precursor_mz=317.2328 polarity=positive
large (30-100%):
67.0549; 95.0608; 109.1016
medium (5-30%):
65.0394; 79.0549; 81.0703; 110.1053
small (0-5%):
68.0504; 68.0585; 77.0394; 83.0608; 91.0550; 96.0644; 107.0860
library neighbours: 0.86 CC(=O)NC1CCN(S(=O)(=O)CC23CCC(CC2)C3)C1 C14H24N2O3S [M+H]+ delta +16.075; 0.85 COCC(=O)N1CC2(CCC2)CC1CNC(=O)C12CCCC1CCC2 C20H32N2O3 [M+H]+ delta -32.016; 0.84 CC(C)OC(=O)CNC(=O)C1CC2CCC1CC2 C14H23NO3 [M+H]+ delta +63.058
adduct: [M+H]+
candidate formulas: C18H36S2 (-1.0 ppm), C18H28N4O (-2.5 ppm), C18H33FOS (+6.0 ppm); 11 CHNOPSFCl formulas within 10 ppm
formula: C18H28N4O
fragments: 109.1016 C8H13+; 95.0608 C5H7N2+; 81.0703 C6H9+; 67.0549 C5H7+; 65.0394 C5H5+
smiles: Cn1nccc1CN1CCN(C(=O)C2(C)CC3CCC2C3)CC1
instrument: Bruker timsTOF Pro 2
collision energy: 60 eV
ccs: 184.1
